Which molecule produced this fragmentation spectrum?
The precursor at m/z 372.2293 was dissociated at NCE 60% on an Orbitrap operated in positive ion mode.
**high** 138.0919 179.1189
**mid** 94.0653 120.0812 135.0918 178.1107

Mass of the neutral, [M+H]+ basis: 372.2293 - 1.0073 = 371.2220 Da
Against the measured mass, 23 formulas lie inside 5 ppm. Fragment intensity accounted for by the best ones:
C18H30FN3O4 0.0 ppm, 100%
C14H35ClN5O2P +0.9 ppm, 46%
C14H29N9OS +1.2 ppm, 100%
C12H31FN7O3P +2.7 ppm, 51%
C21H29N3O3 +3.0 ppm, 100%
Rather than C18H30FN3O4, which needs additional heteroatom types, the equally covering C21H29N3O3 is selected (+3.0 ppm, RDBE 9).
Proposed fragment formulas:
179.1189 C10H15N2O+, loss of C11H15NO2
178.1107 C10H14N2O+, loss of C11H16NO2
138.0919 C8H12NO+, loss of C13H18N2O2
135.0918 C8H11N2+, loss of C13H19NO3
120.0812 C8H10N+, loss of C13H20N2O3
94.0653 C6H8N+, loss of C15H22N2O3
Substructure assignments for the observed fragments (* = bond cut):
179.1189 *C1CCc2c(nc(C)n2CCO)C1
178.1107 *C1CCc2c(nc(C)n2CCO)C1
135.0918 *C1CCc2c(nc(C)n2*)C1
What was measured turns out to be Cc1nc2c(n1CCO)CCC(NC(=O)Cc1cccc(OC(C)C)c1)C2, i.e. C21H29N3O3.
